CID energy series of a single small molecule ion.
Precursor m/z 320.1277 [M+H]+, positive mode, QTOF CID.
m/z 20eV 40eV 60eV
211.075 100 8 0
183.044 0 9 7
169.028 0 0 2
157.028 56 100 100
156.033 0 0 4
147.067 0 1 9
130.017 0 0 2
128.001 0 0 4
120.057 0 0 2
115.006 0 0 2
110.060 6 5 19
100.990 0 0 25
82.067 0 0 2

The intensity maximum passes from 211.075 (C9H12ClN4+) at low energy to 157.028 (C5H6ClN4+) at high energy.
Formula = C15H18ClN5O
Smiles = n1cnc(N2CCC(Oc3ccncc3C)CC2)c(Cl)c1N
